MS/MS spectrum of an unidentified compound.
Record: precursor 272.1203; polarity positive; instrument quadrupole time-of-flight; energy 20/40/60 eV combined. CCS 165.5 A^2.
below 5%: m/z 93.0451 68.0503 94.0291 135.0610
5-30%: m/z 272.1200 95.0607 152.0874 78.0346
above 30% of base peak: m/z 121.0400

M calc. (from [M+H]+): 272.1203 - 1.0073 = 271.1130 Da
Within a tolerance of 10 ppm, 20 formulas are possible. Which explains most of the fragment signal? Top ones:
C12H15F2N3O2 -0.8 ppm, 100%
C13H19FNO2P -2.7 ppm, 100%
C15H14FN3O +3.4 ppm, 100%
C12H18FN3OS -9.0 ppm, 100%
C8H11F2N9 +9.1 ppm, 100%
NOTE: C15H14FN3O and C8H11F2N9 tie on coverage -> reporting C15H14FN3O (+3.4 ppm, RDBE 10)
How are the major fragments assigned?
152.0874 C9H11FN+, loss of C6H4N2O
121.0400 C6H5N2O+, loss of C9H10FN
95.0607 C5H7N2+, loss of C10H8FNO
Putative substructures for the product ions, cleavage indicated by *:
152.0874 *NC1(c2cccc(F)c2)CC1
121.0400 *C(=O)Nc1cccnc1
95.0607 *Nc1cccnc1
The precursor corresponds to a C15H14FN3O species with structure O=C(Nc1cccnc1)NC1(c2cccc(F)c2)CC1.
